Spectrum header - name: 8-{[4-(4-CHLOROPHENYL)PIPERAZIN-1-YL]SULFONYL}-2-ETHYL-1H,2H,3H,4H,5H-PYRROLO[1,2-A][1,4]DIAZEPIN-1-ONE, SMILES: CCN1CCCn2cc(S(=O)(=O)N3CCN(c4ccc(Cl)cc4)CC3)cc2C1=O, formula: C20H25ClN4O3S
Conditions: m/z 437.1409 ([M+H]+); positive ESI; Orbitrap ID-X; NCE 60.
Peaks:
56.0494 5%
154.0415 100%
193.0970 9%
195.0682 3%
196.0760 5%
241.0640 9%
